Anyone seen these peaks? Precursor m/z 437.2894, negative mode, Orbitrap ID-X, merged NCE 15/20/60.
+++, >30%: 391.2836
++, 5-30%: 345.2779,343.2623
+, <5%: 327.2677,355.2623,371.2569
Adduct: [M+HCOO]-
Formula: C24H40O4
Groups: carboxylic acid, alcohol, steroid-type tetracycle
Smiles: CC(CCC(=O)O)C1CCC2C3CCC4CC(O)CCC4(C)C3CC(O)C12C
Name: Deoxycholic acid
